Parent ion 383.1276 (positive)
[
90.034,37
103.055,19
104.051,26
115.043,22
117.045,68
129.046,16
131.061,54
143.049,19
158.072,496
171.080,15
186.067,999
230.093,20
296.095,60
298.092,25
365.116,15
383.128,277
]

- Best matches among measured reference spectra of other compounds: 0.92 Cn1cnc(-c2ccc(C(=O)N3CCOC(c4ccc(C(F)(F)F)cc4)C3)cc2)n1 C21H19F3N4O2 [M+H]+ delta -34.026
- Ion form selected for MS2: [M+H]+
- Which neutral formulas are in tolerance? C20H19ClN4O2 (+1.8 ppm), C16H25Cl2FN2O3 (-6.0 ppm), C10H22F4N6OS2 (-7.7 ppm), C10H22ClF3N6O2S (+9.9 ppm), C16H14F4N6O (+9.9 ppm); 149 CHNOPSFCl formulas within 10 ppm
- Which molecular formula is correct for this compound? C20H19ClN4O2
- Assign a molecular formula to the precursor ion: C20H20ClN4O2+
- Can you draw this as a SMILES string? Cn1cnc(-c2ccc(C(=O)N3CCOC(c4ccccc4Cl)C3)cc2)n1
- Which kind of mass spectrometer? Bruker timsTOF Pro 2
- CE: 20/40/60 eV combined
- CCS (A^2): 191.7
